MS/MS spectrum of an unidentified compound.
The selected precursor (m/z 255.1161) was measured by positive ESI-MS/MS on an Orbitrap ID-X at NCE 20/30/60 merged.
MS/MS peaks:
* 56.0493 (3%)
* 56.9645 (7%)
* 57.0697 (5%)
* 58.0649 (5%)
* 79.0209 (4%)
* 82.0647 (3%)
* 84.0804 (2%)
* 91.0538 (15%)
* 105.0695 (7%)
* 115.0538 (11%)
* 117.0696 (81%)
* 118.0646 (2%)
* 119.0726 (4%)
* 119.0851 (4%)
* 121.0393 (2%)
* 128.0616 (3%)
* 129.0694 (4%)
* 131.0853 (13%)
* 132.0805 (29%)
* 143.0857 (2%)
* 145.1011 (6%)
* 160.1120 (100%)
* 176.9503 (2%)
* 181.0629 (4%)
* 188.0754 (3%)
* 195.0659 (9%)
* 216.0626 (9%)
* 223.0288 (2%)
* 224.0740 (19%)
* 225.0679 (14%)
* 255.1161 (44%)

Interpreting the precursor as [M+H]+ gives M = 255.1161 - 1.0073, i.e. 254.1088 Da.
Accurate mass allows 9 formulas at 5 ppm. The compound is C12H18N2O2S (-0.3 ppm, 5 rings plus double bonds).
Main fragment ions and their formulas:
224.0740 C11H14NO2S+, loss of methylamine (CH5N)
160.1120 C11H14N+, loss of CH5NO2S
132.0805 C9H10N+, loss of C3H9NO2S
117.0696 C9H9+, loss of C3H10N2O2S
91.0538 C7H7+, loss of C5H12N2O2S; benzyl/tropylium
Note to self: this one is CNS(=O)(=O)N1CCCc2ccccc2CC1, C12H18N2O2S.
